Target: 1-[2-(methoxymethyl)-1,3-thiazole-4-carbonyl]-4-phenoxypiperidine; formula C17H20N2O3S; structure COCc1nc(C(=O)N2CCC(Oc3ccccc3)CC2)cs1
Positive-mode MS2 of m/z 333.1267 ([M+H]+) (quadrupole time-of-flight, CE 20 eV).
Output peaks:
small peaks (up to 5%) | 158.008 126.001 [C5H4NOS+]
mid-size peaks (5 to 30%) | 301.101 [C16H17N2O2S+] 247.054 241.083 218.027 207.059 [C10H11N2OS+] 185.038
big peaks (over 30%) | 333.127 [C17H21N2O3S+] 239.085 [C11H15N2O2S+] 156.012 [C6H6NO2S+]
